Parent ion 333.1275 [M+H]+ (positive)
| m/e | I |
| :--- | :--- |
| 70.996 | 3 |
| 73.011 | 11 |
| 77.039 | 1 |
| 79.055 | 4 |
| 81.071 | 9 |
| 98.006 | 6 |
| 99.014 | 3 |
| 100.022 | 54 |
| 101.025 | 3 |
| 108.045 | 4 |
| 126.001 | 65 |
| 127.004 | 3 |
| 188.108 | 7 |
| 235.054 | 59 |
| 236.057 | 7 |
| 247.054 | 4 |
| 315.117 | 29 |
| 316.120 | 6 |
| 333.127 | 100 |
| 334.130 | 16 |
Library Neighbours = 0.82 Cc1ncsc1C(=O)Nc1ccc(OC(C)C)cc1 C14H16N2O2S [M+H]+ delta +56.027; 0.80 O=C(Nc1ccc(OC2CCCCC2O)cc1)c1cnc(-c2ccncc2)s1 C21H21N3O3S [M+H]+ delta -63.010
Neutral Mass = 332.1195
Formula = C17H20N2O3S
Fragments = 315.117 C17H19N2O2S+; 235.054 C11H11N2O2S+; 126.001 C5H4NOS+; 100.022 C4H6NS+; 81.071 C6H9+
Rdbe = 9
Smiles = Cc1ncsc1C(=O)Nc1ccc(OC2CCCCC2O)cc1
Instrument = Bruker timsTOF Pro 2
Collision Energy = stepped 20/40/60 eV
Ccs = 184.3
